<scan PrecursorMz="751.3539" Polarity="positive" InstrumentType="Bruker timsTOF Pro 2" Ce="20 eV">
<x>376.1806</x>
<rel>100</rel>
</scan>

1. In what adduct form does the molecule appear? [2M+H]+
2. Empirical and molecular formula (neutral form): C18H25N5O2S
